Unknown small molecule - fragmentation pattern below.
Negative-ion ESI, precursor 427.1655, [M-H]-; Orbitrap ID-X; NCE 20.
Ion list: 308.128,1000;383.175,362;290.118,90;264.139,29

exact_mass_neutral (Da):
428.1736
Neutral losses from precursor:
CO2 (carbon dioxide) to 383.175
What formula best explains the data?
C26H24N2O4
rdbe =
16
Structure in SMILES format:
O=C(Nc1ccccc1)Nc1ccc(-c2ccc(C(=O)C3CCCC3C(=O)O)cc2)cc1
